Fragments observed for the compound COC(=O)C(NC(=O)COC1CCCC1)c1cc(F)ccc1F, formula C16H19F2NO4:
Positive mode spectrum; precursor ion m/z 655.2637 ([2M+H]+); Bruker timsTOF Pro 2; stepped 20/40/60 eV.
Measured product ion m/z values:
142.0465	514 C7H6F2N+
157.0443	116
200.0523	999 C9H8F2NO2+
Ion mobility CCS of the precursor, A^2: 258.4
